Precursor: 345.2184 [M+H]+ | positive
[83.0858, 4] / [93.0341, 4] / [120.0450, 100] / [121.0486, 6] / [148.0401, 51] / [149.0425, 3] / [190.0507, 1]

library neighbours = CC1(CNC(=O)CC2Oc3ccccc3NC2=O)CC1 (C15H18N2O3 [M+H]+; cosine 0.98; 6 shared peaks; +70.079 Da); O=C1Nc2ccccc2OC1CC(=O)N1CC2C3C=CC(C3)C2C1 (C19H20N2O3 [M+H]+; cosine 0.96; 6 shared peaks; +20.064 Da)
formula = C20H28N2O3
fragments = 148.0401 C8H6NO2+; 120.0450 C7H6NO+; 93.0341 C6H5O+; 83.0858 C6H11+
rdbe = 8
smiles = CC(C)(C)C1CCCCC1NC(=O)CC1Oc2ccccc2NC1=O
instrument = Bruker timsTOF Pro 2
collision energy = 60 eV
ccs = 186.2
